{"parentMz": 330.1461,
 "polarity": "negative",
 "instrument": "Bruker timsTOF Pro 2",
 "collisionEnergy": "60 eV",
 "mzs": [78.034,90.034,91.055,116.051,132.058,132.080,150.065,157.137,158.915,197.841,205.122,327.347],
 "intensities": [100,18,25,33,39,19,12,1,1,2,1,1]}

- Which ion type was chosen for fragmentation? [M+HCOO]-
- Exact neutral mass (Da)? 285.1477
- Formula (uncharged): C16H19N3O2
- What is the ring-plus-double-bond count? 9
- Resolved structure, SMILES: O=C(NCc1ccncc1)NC(CO)Cc1ccccc1
- Name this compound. 3-[(2S)-1-hydroxy-3-phenylpropan-2-yl]-1-[(pyridin-4-yl)methyl]urea
